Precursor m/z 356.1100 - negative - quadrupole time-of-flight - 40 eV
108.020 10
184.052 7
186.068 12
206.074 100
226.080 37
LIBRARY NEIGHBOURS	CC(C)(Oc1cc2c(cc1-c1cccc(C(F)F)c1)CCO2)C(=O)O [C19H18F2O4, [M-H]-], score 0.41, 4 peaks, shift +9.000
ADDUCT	[M-H]-
FORMULA	C15H18ClF2N5O
GROUPS	amide; pyrazole; aryl chloride
SMILES	Cc1c(Cl)c(C(=O)Nc2cc(C3CCC(F)(F)CC3)n[nH]2)nn1C
